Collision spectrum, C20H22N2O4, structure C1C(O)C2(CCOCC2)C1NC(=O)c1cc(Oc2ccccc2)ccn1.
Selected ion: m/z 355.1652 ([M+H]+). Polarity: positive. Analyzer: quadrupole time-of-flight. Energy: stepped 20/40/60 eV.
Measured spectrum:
77.039	5
91.055	3
93.070	3
115.055	20
123.082	5
142.066	3
170.061	89
188.072	11
197.072	13
198.059	8
215.082	23
216.078	4
319.146	3
337.155	27
355.165	100
CCS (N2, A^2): 186.0
